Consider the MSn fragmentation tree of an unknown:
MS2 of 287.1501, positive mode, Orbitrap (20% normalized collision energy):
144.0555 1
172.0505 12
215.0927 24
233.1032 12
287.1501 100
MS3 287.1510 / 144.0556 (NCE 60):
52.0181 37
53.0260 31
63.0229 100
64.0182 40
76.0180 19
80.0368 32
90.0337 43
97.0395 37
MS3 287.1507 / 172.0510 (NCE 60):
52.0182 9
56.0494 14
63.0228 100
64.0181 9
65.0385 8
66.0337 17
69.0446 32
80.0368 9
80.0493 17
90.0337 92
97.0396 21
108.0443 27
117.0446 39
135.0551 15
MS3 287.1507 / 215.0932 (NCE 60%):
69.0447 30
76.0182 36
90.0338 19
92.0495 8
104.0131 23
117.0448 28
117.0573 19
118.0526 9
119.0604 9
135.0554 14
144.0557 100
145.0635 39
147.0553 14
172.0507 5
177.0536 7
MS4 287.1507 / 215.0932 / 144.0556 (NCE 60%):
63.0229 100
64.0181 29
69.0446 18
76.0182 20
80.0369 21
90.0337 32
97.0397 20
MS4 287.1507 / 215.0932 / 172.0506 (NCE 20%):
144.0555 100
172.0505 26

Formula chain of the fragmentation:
C15H19N4O2+, minus C7H13NO2 gives C8H6N3+
C15H19N4O2+, minus C6H13NO gives C9H6N3O+
C15H19N4O2+, minus C4H8O gives C11H11N4O+, minus C3H5NO gives C8H6N3+
C15H19N4O2+, minus C4H8O gives C11H11N4O+, minus C2H5N gives C9H6N3O+
{"adduct": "[M+H]+", "formula": "C15H18N4O2", "smiles": "CC1CCOCCN1C(=O)c1ccnc(-n2cccn2)c1"}
